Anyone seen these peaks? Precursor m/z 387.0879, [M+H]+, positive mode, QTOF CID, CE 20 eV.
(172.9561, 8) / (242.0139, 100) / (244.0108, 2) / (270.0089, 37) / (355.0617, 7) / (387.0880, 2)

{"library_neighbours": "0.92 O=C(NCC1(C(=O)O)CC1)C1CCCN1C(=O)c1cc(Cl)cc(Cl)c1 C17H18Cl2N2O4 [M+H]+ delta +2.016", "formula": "C17H20Cl2N2O4", "precursor_ion": "C17H21Cl2N2O4+", "fragments": "355.0617 C16H17Cl2N2O3+; 270.0089 C12H10Cl2NO2+; 242.0139 C11H10Cl2NO+; 172.9561 C7H3Cl2O+", "smiles": "COC(=O)C(C)CNC(=O)C1CCCN1C(=O)c1cc(Cl)cc(Cl)c1"}
